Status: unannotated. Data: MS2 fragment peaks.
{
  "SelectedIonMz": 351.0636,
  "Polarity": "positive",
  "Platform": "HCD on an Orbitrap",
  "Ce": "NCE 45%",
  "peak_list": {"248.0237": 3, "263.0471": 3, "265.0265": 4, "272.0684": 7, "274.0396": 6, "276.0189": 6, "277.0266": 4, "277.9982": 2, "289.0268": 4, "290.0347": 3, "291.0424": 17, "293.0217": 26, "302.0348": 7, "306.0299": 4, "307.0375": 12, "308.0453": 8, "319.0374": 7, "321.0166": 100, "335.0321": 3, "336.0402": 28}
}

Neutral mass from [M+H]+: 351.0636 - 1.0073 = 350.0563 Da.
68 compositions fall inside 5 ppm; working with C17H15ClO6 (+1.7 ppm; RDBE 10).
Peak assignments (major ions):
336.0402 C16H13ClO6+, loss of a methyl radical (CH3)
321.0166 C15H10ClO6+, loss of C2H6
308.0453 C15H13ClO5+, loss of C2H3O
307.0375 C15H12ClO5+, loss of C2H4O
302.0348 C16H11ClO4+, loss of CH5O2
293.0217 C14H10ClO5+, loss of C3H6O
291.0424 C15H12ClO4+, loss of C2H4O2
Fragmentation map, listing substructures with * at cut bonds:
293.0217 *C(=O)C=C(C)C1(*)Oc2c(Cl)c(OC)cc(OC)c2C1=O
Top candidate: Dehydrogriseofulvin, C17H15ClO6, SMILES O(C)c1cc(OC)c(Cl)c2c1C(=O)C1(O2)C(C)=CC(=O)C=C1OC
Biosynthetic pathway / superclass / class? Polyketides / Aromatic polyketides
